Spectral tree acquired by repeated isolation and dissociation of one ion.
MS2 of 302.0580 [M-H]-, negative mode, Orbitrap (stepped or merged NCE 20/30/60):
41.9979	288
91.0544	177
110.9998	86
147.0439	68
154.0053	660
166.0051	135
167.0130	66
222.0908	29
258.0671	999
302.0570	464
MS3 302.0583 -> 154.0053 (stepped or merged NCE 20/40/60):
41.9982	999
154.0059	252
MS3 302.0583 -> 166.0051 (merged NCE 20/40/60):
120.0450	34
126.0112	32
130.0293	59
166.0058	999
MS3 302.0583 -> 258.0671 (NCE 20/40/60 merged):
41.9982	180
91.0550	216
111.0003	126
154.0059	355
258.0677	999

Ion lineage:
C16H13ClNO3- -(CO2)-> C15H13ClNO-
FORMULA: C16H14ClNO3
CLASS: Organic acids and derivatives > Carboxylic acids and derivatives > Amino acids, peptides, and analogues
SMILES: Clc1ccc(C(=O)NC(Cc2ccccc2)C(=O)O)cc1
